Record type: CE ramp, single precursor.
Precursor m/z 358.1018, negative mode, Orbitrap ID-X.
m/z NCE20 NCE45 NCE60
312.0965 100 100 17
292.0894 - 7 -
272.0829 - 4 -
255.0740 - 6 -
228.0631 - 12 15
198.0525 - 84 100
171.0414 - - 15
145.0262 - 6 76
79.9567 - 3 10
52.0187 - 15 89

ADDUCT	[M+HCOO]-
FORMULA	C14H14F3N3O2
SMILES	c1(CNc2cc(=O)n(C)c(=O)n2C)cccc(C(F)(F)F)c1
